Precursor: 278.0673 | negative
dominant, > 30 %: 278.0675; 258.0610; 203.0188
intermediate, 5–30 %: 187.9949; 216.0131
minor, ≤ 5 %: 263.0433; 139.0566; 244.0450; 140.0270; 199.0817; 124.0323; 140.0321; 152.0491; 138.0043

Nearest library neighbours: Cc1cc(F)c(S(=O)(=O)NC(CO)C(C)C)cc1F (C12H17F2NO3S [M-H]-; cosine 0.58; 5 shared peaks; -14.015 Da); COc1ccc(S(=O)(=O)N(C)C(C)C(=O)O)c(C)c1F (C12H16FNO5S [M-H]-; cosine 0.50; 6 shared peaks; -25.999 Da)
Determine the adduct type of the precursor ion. [M-H]-
What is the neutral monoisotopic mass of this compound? 279.0741
Which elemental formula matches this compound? C11H15F2NO3S
Peak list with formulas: 263.0433 C10H11F2NO3S-; 258.0610 C11H13FNO3S-; 244.0450 C10H11FNO3S-; 216.0131 C8H7FNO3S-; 203.0188 C8H8FO3S-; 187.9949 C7H5FO3S-; 139.0566 C8H8FO-
Give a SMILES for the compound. COc1ccc(S(=O)(=O)NCCCF)c(C)c1F
MS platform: Bruker timsTOF Pro 2
CE: 20 eV
CCS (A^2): 158.2
